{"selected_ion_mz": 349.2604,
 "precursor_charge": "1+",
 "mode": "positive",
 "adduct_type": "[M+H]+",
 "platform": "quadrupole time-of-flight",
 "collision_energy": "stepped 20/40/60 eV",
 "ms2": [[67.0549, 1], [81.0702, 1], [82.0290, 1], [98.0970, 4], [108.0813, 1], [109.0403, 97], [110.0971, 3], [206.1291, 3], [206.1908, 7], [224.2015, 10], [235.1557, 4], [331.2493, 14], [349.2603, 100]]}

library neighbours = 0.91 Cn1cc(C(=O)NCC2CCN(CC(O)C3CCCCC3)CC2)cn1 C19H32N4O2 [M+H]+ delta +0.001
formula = C19H32N4O2
fragments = 331.2493 C19H31N4O+, 224.2015 C14H26NO+, 109.0403 C5H5N2O+
smiles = C(C(O)CN1CCC(CNC(=O)c2cnn(C)c2)CC1)C1CCCC1
